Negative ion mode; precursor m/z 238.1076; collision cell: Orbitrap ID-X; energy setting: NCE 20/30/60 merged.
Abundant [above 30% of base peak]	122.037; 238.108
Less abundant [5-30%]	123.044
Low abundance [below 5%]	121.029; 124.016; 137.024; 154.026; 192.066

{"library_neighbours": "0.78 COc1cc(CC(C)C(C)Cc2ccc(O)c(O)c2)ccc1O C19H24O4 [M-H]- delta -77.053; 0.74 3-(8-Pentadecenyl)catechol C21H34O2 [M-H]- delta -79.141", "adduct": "[M-H]-", "formula": "C12H17NO4", "precursor_ion": "C12H16NO4-", "fragments": "123.044 C7H7O2-; 122.037 C7H6O2-", "rdbe": "5", "class": "Benzene and substituted derivatives / Phenethylamines", "name": "Methyldopate", "smiles": "CCOC(=O)C(C)(N)Cc1ccc(O)c(O)c1"}
